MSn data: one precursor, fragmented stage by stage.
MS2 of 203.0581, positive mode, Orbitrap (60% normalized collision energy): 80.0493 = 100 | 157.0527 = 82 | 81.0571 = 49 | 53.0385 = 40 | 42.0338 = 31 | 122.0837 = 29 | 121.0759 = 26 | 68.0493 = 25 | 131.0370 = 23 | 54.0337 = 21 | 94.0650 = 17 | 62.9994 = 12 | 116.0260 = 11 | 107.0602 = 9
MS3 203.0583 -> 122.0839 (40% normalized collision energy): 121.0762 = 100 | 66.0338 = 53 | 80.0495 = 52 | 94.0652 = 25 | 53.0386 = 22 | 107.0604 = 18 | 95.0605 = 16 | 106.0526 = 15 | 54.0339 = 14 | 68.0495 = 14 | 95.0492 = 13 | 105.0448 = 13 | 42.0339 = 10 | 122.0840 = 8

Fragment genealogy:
C8H12ClN2O2+ -(CH2ClO2)-> C7H10N2+
1. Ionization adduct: [M+H]+
2. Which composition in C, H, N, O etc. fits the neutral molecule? C8H11ClN2O2
3. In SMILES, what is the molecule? Cc1nn(C(C)C(=O)O)c(C)c1Cl
